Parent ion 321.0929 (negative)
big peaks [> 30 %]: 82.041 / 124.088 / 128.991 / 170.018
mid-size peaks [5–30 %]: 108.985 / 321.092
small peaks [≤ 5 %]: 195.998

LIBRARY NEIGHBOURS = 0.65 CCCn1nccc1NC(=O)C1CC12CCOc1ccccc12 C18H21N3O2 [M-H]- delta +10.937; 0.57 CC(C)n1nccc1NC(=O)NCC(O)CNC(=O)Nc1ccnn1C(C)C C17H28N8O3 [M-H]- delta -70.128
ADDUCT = [M-H-H2O]-
CANDIDATE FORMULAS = C15H18ClFN4O2 (+1.5 ppm), C9H19F3N2O8 (+4.1 ppm), C13H22F2N2O2S2 (+4.9 ppm), C8H20F4N6S2 (-5.8 ppm), C8H15ClF2N10O (+6.0 ppm); 82 CHNOPSFCl formulas within 10 ppm
FORMULA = C15H18ClFN4O2
FRAGMENTS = 195.998 C9H4ClFNO-; 170.018 C8H6ClFN-; 128.991 C6H3ClF-; 124.088 C6H10N3-; 108.985 C6H2Cl-; 82.041 C3H4N3-
RDBE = 8
SMILES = CCCn1nccc1NC(=O)NC(CO)c1ccc(Cl)c(F)c1
INSTRUMENT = Bruker timsTOF Pro 2
COLLISION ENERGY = stepped 20/40/60 eV
CCS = 177.9
